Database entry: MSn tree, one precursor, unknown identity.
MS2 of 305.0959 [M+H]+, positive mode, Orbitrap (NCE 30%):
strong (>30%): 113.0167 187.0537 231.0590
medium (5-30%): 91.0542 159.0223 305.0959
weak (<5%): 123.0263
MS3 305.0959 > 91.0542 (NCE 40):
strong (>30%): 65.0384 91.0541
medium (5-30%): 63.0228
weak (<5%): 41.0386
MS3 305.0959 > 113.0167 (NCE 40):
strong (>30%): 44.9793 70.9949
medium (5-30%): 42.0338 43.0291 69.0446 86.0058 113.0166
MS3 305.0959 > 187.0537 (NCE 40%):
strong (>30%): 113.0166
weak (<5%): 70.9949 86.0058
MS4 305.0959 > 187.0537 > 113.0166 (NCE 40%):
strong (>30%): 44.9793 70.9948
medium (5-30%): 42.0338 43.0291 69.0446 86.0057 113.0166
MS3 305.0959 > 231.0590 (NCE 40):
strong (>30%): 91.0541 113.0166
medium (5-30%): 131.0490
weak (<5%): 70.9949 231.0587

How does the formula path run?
C15H17N2O3S+ -(C8H10N2O3S)-> C7H7+
C15H17N2O3S+ -(C11H12O3)-> C4H5N2S+
C15H17N2O3S+ -(C8H6O)-> C7H11N2O2S+ -(C3H6O2)-> C4H5N2S+
C15H17N2O3S+ -(C3H6O2)-> C12H11N2OS+
1. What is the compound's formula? C15H16N2O3S
2. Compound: ethyl 2-[2-(2-phenylacetamido)-1,3-thiazol-4-yl]acetate
3. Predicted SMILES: CCOC(=O)Cc1csc(NC(=O)Cc2ccccc2)n1
